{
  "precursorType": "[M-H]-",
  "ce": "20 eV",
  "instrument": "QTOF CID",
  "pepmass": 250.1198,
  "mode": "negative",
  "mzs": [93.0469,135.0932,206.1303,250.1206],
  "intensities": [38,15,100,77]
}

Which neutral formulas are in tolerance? C12H17N3O3 (+0.3 ppm), C7H18ClN7O (+3.7 ppm), C10H22NO4P (-6.2 ppm), C11H22ClNO3 (-6.9 ppm), C10H14FN7 (-9.5 ppm); 8 CHNOPSFCl formulas within 10 ppm
Formula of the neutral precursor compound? C12H17N3O3
Deduced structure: CC(C)Nc1ncccc1C(=O)NC(C)C(=O)O
